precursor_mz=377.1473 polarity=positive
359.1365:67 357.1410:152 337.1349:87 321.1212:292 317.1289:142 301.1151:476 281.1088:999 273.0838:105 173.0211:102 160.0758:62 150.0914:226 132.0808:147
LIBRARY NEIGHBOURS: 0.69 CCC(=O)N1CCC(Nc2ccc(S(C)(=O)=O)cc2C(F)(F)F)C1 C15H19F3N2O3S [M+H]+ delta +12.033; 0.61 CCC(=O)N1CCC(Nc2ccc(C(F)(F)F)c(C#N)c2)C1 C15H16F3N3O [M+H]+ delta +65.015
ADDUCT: [M+H]+
NEUTRAL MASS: 376.1399
FORMULA: C20H19F3N2O2
SMILES: CCC(=O)N1CCCc2ccc(NC(=O)c3ccccc3C(F)(F)F)cc21
INSTRUMENT: Orbitrap ID-X
COLLISION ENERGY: NCE 45
